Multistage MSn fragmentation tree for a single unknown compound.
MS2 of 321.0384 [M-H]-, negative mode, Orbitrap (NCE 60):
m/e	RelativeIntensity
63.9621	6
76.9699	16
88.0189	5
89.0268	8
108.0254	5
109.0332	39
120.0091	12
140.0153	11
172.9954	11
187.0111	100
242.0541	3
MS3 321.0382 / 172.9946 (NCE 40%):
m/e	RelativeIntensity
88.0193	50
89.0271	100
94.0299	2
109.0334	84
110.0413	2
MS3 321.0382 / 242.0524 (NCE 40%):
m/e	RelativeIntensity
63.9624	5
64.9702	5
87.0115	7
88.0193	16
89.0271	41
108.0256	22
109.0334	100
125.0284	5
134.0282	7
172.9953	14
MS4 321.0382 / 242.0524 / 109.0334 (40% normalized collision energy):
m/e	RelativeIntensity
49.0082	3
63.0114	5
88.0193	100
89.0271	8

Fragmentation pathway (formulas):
C11H14FN2O4S2-, minus CH3O2S gives C10H11FN2O2S-
{"formula": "C11H15FN2O4S2", "smiles": "CS(=O)(=O)Nc1ccc(S(=O)(=O)N2CCCC2)c(F)c1"}
